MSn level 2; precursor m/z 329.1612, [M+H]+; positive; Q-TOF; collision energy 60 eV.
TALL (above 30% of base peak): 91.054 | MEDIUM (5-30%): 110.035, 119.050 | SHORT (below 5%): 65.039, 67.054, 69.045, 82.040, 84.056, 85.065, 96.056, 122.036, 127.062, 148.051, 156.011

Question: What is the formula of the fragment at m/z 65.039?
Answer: C5H5+
Question: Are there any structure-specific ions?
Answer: 91.054 = benzyl/tropylium
Question: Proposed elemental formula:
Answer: C17H20N4O3
Question: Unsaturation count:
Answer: 10
Question: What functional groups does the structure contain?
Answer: urea; benzene ring; pyrazole
Question: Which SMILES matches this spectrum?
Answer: O=C(Nc1cnn(CC2CCCO2)c1)NC1COc2ccccc21
